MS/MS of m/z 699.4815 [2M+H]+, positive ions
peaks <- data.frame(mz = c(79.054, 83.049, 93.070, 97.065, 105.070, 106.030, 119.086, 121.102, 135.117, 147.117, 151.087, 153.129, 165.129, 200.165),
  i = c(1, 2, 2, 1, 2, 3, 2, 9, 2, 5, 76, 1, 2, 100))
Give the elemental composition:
C19H31N3O3
Notes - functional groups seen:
amide, alcohol, secondary amine
Suggested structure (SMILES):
CN(C)C(=O)c1ccc(CNC(C2CCOCC2)C2(CO)CCC2)[nH]1
Instrument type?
Bruker timsTOF Pro 2
CE:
60 eV
CCS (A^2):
254.9
